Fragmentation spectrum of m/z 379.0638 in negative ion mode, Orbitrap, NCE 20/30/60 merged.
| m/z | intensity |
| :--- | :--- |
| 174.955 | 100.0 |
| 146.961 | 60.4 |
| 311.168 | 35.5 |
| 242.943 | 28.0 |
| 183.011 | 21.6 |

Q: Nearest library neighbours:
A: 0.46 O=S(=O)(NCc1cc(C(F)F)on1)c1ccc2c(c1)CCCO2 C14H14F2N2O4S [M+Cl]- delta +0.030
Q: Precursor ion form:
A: [M+Cl]-
Q: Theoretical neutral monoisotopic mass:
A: 344.0943
Q: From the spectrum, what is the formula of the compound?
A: C16H16N4O3S
Q: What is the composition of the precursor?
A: C16H16ClN4O3S-
Q: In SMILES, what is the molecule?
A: CN1C(=O)NC2(CCN(C(=O)c3ccc4ncsc4c3)CC2)C1=O
